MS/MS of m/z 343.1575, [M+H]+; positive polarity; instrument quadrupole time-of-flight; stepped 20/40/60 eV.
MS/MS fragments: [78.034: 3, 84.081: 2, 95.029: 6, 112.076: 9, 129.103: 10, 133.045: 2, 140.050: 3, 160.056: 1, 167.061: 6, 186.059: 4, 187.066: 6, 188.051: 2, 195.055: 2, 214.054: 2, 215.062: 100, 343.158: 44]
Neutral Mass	342.1492
Precursor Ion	C18H20FN4O2+
Fragments	215.062 C12H8FN2O+, 187.066 C11H8FN2+, 186.059 C11H7FN2+, 129.103 C6H13N2O+, 112.076 C6H10NO+, 95.029 C6H4F+
Formula	C18H19FN4O2
Rdbe	11
Groups	amide; aniline nitrogen; benzene ring; pyridine; piperidine; aryl fluoride
Smiles	NC(=O)C1CCN(C(=O)c2cccnc2Nc2cccc(F)c2)CC1
